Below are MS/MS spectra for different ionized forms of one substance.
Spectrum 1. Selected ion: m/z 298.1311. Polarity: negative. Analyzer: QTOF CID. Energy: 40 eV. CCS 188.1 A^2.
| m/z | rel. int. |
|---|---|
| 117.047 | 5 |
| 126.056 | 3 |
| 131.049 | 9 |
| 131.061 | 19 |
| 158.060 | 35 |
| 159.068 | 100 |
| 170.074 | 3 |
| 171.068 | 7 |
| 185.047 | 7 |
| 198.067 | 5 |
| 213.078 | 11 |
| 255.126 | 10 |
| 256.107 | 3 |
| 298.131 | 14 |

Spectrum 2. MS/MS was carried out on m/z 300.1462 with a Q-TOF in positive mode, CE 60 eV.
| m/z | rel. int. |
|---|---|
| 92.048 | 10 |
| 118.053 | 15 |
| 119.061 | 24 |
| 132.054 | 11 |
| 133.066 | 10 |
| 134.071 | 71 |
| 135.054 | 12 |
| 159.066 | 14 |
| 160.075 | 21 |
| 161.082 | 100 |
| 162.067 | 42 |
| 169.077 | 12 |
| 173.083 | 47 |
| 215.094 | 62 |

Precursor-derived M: 299.1384 from 298.1311 as [M-H]-; 299.1389 from 300.1462 as [M+H]+.
FORMULA: C15H17N5O2
FRAGMENTS: from the [M-H]- precursor, 255.126 C14H15N4O-; 213.078 C11H9N4O-; 159.068 C8H7N4-; 158.060 C10H8NO-; 131.049 C9H7O-
SMILES: CCN1CC(C(=O)Nc2ccc(-c3nnc[nH]3)cc2)CC1=O
